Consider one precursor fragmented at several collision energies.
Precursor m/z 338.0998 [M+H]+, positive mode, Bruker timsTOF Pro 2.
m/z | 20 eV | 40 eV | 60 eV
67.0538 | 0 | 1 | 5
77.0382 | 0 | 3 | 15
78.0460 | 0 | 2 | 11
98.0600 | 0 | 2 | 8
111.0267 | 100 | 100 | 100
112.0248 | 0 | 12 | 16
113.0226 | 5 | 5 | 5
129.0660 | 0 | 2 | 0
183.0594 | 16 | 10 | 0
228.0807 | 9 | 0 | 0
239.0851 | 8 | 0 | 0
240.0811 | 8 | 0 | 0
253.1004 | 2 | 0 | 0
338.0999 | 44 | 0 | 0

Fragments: 183.0594 C8H11N2OS+; 111.0267 C6H7S+
Formula: C15H19N3O2S2
Name: N-[(5-methylthiophen-2-yl)methyl]-2-[2-(1,3-thiazol-2-yl)morpholin-4-yl]acetamide
Smiles: Cc1ccc(CNC(=O)CN2CCOC(c3nccs3)C2)s1
